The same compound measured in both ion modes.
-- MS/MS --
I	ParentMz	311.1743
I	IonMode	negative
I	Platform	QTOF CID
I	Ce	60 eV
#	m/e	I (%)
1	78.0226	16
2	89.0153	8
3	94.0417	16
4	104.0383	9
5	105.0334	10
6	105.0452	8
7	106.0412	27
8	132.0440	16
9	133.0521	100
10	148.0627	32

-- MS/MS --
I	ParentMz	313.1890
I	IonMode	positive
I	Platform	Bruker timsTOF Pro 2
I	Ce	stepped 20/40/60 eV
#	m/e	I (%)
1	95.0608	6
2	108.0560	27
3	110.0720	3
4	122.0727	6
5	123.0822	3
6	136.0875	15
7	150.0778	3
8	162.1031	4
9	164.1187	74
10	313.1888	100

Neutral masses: 312.1816 from 311.1743 as [M-H]-, 312.1817 from 313.1890 as [M+H]+.
1. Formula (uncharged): C15H20N8
2. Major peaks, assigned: from the [M+H]+ precursor, 164.1187 C9H14N3+, 136.0875 C7H10N3+, 122.0727 C6H8N3+, 108.0560 C5H6N3+, 95.0608 C5H7N2+
3. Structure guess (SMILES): Cc1nnc2ccc(NC3CCCN(c4cnn(C)c4)C3)nn12
